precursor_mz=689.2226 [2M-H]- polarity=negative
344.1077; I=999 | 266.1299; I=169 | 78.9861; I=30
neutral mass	345.1147
formula	C17H19N3O3S
fragments	344.1077 C17H18N3O3S-, 266.1299 C16H16N3O-
smiles	C(C)n1c2ccccc2c2cc(NC(=O)CNS(C)(=O)=O)ccc21
instrument	Bruker timsTOF Pro 2
collision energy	40 eV
ccs	250.4
